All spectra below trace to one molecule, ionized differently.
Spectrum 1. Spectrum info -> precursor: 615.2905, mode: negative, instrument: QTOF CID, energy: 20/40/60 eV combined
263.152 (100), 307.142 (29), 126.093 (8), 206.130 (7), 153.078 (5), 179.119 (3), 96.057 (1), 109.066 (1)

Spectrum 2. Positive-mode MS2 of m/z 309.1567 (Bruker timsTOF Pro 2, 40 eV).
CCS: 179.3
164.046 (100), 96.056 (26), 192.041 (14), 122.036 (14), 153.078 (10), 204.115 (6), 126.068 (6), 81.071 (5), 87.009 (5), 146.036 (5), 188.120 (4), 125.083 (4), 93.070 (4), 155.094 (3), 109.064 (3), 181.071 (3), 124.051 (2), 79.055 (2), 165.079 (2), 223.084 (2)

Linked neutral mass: 308.1489 from 615.2905 as [2M-H]-, 308.1494 from 309.1567 as [M+H]+
Formula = C14H20N4O4
Fragments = from the [M+H]+ precursor, 192.041 C8H6N3O3+, 164.046 C7H6N3O2+, 153.078 C6H9N4O+, 122.036 C5H4N3O+, 96.056 C4H6N3+
Smiles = C1CCC(C(C(=O)O)C(=O)Nc2cnn(CC(=O)NC)c2)C1
